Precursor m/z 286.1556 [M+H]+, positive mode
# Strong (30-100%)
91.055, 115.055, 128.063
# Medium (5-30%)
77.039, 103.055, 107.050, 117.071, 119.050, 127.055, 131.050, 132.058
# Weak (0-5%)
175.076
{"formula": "C16H19N3O2", "diagnostic_ions": "91.055 = benzyl/tropylium; 77.039 = phenyl", "smiles": "c1c(C(=O)Nc2c(C)n[nH]c2C)cccc1C1CCOC1", "instrument": "Bruker timsTOF Pro 2", "collision_energy": "60 eV", "ccs": "179.7"}
